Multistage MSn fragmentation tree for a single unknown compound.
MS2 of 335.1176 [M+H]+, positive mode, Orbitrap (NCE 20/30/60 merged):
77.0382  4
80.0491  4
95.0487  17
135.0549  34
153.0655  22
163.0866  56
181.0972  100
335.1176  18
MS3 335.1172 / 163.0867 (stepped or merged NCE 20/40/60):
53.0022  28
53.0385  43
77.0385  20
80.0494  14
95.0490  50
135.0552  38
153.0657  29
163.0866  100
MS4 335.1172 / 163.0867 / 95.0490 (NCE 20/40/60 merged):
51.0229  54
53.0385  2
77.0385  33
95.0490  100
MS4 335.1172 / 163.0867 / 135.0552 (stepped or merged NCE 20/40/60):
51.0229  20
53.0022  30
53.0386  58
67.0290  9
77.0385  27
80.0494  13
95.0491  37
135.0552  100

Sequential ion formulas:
C15H19N4O3S+, minus C6H8N2O2S gives C9H11N2O+, minus C2H4 gives C7H7N2O+
{"formula": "C15H18N4O3S", "smiles": "CCn1nc(C(=O)Nc2ccnc(S(C)(=O)=O)c2)cc1C1CC1", "name": "5-cyclopropyl-1-ethyl-N-(2-methanesulfonylpyridin-4-yl)-1H-pyrazole-3-carboxamide"}
